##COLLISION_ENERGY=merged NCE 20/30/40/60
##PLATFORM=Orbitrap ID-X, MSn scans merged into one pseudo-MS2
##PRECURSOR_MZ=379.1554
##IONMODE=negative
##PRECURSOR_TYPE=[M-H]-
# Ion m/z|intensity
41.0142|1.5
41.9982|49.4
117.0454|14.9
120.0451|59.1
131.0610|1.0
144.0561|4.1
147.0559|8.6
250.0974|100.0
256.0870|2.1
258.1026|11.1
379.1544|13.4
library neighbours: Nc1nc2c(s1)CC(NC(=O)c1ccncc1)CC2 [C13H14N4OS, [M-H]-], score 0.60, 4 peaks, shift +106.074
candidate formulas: C24H28S2 (-1.5 ppm), C18H27F3O3S (-1.6 ppm), C14H18F2N10O (-1.7 ppm), C24H20N4O (-2.7 ppm), C9H27ClFN8O3P (+2.8 ppm); 48 CHNOPSFCl formulas within 5 ppm
formula: C24H20N4O
fragments: 258.1026 C17H12N3-, 250.0974 C15H12N3O-, 120.0451 C7H6NO-, 117.0454 C7H5N2-, 41.9982 CNO-
smiles: O=C(NC(Cc1c[nH]c2ccccc12)c1nc2ccccc2[nH]1)c1ccccc1
